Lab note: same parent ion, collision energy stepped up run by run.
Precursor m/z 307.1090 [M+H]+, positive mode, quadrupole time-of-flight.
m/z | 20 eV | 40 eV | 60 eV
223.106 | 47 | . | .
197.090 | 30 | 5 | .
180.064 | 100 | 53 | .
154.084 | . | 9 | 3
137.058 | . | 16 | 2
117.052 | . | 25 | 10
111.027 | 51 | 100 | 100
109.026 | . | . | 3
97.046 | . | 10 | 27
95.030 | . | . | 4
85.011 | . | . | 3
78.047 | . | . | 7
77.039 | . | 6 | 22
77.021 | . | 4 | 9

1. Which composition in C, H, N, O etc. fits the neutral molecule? C13H17F3N2OS
2. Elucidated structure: c1(C(C)NC(=O)N2CCCC(C(F)(F)F)C2)cccs1
